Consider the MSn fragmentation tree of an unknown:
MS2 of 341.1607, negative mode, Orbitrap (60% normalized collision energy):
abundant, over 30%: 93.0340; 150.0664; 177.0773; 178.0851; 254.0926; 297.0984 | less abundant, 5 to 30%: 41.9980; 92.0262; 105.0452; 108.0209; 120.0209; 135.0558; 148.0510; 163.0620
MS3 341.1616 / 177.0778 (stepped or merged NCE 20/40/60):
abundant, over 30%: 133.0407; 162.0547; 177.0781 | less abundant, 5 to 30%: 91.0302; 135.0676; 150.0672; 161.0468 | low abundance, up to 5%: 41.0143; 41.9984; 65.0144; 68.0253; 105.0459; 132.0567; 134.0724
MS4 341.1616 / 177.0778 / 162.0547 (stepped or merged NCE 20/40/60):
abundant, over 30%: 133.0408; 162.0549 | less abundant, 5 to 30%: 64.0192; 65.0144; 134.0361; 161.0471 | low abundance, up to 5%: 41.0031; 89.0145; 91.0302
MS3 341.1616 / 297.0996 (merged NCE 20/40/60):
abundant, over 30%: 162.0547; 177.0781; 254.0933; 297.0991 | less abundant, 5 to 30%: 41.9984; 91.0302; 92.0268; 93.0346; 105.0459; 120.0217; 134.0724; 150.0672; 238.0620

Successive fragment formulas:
C18H21N4O3-, minus C10H12O2 gives C8H9N4O-, minus CH3 gives C7H6N4O-
C18H21N4O3-, minus C3H8 gives C15H13N4O3-
- How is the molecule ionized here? [M-H]-
- Molecular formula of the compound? C18H22N4O3
- Putative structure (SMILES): CC(C)Oc1ccc(C(=O)Nc2nn(C)c3c2C(C)CC(=O)N3)cc1
